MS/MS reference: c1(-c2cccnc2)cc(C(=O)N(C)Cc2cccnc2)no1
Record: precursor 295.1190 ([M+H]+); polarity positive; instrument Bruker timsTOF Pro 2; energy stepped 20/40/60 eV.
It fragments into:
```
(79.042 9) C5H5N+
(92.050 84) C6H6N+
(106.029 5)
(107.061 3) C6H7N2+
(117.045 4) C7H5N2+
(121.076 5) C7H9N2+
(238.098 14)
(295.120 100) C16H15N4O2+
```
